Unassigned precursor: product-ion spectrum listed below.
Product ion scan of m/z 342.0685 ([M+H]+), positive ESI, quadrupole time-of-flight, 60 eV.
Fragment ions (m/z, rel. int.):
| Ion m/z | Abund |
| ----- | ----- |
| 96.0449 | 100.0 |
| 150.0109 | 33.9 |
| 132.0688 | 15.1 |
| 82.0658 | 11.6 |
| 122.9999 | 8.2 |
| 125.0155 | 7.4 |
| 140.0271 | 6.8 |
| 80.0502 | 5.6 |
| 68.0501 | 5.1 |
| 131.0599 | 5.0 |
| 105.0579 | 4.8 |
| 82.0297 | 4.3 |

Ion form [M+H]+; neutral M computed as 342.0685 - 1.0073 = 341.0612.
Mass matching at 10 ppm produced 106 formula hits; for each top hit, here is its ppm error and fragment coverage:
C17H9F2N3O3 +0.1 ppm, 100%
C12H15N5O3S2 -1.2 ppm, 100%
C14H16ClN3O3S +3.3 ppm, 100%
Coverage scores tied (C14H16ClN3O3S, C17H9F2N3O3); formula set to C14H16ClN3O3S (+3.3 ppm, RDBE 8).
Fragment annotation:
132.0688 C8H8N2+, loss of C6H9ClNO3S
125.0155 C7H6Cl+, loss of C7H11N3O3S; chlorobenzyl
122.9999 C7H4Cl+, loss of C7H13N3O3S
82.0658 C5H8N+, loss of C9H9ClN2O3S
68.0501 C4H6N+, loss of C10H11ClN2O3S
So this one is 2-{[3-(5-chloro-2-methylphenyl)-1,2,4-oxadiazol-5-yl]methyl}-1lambda6-thiomorpholine-1,1-dione, C14H16ClN3O3S, with SMILES Cc1ccc(Cl)cc1-c1noc(CC2CNCCS2(=O)=O)n1.
The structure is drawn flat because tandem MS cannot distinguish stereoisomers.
